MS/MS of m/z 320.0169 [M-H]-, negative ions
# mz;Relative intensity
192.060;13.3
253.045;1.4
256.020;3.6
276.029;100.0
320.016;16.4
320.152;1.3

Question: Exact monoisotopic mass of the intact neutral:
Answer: 321.0238
Question: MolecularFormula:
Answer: C12H13ClFNO4S
Question: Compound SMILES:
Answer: CC1CN(S(=O)(=O)c2c(F)cccc2Cl)CC1C(=O)O
Question: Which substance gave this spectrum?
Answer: rac-(3R,4R)-1-(2-chloro-6-fluorobenzenesulfonyl)-4-methylpyrrolidine-3-carboxylic acid
Question: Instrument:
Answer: Bruker timsTOF Pro 2
Question: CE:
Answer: 20/40/60 eV combined
Question: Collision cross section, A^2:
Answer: 170.2
